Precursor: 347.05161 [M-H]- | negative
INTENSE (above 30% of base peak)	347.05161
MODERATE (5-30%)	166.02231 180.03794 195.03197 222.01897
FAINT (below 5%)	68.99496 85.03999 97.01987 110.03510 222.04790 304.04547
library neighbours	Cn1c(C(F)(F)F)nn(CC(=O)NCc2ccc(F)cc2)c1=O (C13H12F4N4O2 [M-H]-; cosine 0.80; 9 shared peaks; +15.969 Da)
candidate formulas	C10H19Cl2FN4O2S (-0.3 ppm), C11H9ClN10O2 (-2.8 ppm), C19H10ClFN4 (+3.1 ppm), C13H12ClF3N4O2 (-3.5 ppm); 64 CHNOPSFCl formulas within 5 ppm
formula	C13H12ClF3N4O2
groups	amide; benzene ring; trifluoromethyl; aryl chloride
smiles	Cc1ccc(NC(=O)Cn2nc(C(F)(F)F)n(C)c2=O)cc1Cl
instrument	Orbitrap ID-X
collision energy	NCE 20
